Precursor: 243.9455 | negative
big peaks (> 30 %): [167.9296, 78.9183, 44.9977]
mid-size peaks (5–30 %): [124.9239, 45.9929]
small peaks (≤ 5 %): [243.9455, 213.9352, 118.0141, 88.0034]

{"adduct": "[M+HCOO]-", "formula": "C3H6BrNO4", "diagnostic_ions": "78.9183 = bromide", "smiles": "O=[N+]([O-])C(Br)(CO)CO", "name": "bronopol", "instrument": "Orbitrap ID-X", "collision_energy": "15% (normalized)"}
